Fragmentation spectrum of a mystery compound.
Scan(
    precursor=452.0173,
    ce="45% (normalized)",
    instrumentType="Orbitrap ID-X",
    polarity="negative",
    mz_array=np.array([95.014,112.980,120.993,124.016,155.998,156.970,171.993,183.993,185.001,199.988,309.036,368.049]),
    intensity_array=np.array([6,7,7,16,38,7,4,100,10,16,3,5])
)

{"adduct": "[M-H]-", "formula": "C20H14ClF2NO5S", "smiles": "COC(=O)c1cc(Cl)c(O)c(S(=O)(=O)Nc2cc(-c3ccccc3)c(F)cc2F)c1"}
